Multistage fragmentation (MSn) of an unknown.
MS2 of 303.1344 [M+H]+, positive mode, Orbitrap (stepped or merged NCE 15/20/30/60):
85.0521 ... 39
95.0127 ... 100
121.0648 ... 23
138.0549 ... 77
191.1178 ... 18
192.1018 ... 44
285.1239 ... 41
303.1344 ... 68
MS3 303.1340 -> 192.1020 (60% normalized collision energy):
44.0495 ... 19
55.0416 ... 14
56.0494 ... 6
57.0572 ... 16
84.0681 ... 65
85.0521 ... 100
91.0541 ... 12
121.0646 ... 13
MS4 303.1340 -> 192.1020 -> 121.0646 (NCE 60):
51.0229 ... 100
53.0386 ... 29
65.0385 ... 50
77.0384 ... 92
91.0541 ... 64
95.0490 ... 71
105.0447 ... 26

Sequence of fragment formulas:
C16H19N2O4+ -(C5H5NO2)-> C11H14NO2+ -(C3H5NO)-> C8H9O+
formula	C16H18N2O4
smiles	Cc1ccc(OCC(=O)NCCNC(=O)c2ccco2)cc1
name	N-(2-{[2-(4-methylphenoxy)acetyl]amino}ethyl)-2-furamide
